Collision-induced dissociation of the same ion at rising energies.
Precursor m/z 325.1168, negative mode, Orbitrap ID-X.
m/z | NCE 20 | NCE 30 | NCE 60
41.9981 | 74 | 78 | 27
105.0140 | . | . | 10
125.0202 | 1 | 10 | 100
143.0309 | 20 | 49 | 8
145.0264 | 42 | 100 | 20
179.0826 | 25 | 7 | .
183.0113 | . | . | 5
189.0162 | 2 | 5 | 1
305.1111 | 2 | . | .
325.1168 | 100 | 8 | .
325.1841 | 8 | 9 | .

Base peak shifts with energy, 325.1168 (C16H16F3N2O2-) first, then 125.0202 (C7H3F2-) at the top of the ramp.
Question: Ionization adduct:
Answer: [M-H]-
Question: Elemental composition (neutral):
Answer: C16H17F3N2O2
Question: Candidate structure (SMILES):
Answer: O=C1CCC(NC(=O)c2cccc(C(F)F)c2F)C2(CCC2)N1
